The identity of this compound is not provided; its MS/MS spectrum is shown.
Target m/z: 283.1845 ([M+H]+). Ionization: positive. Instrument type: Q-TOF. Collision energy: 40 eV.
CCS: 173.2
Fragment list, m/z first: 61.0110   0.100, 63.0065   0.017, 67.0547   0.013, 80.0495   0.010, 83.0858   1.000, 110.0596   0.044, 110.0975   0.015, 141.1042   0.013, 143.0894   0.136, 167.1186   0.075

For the [M+H]+ case the neutral comes to 283.1845 - 1.0073 = 282.1772 Da.
With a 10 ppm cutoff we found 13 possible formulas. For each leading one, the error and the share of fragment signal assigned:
C12H27FN2O2S -1.8 ppm, 92%
C15H26N2OS +2.3 ppm, 99%
C8H23FN8S +7.7 ppm, 94%
The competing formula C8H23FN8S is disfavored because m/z 141.1042, explained by C15H26N2OS as C7H13N2O+, is not a subformula ion of it.
Given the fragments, C15H26N2OS is the most plausible formula (+2.3 ppm; RDBE 4).
Product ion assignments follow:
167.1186 C9H15N2O+, loss of C6H12S
143.0894 C8H15S+, loss of C7H12N2O
110.0596 C6H8NO+, loss of C9H19NS
83.0858 C6H11+, loss of C9H16N2OS
61.0110 C2H5S+, loss of C13H22N2O
The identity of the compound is O=C1CC2(CCN(CCSC3CCCCC3)C2)CN1, formula C15H26N2OS.
